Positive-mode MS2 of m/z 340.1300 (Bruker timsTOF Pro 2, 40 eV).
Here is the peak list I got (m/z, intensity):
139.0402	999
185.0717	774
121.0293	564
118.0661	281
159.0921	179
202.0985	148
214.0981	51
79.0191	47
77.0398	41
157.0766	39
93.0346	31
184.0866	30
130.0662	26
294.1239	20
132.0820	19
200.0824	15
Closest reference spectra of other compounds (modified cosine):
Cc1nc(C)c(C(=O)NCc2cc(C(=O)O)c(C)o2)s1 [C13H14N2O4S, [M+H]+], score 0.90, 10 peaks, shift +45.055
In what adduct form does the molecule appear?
[M+H]+
Possible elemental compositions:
C18H17N3O4 (+2.4 ppm), C15H21ClF3NO2 (+4.2 ppm), C15H21N3O4S (-7.5 ppm); 61 CHNOPSFCl formulas within 10 ppm
Which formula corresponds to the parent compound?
C18H17N3O4
What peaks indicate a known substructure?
77.0398 = phenyl
Hydrogen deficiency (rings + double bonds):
12
Q: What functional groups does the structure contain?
carboxylic acid; amide; benzene ring; furan; pyrazole
Which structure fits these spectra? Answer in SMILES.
Cc1oc(CNC(=O)c2cnn(-c3ccccc3)c2C)cc1C(=O)O
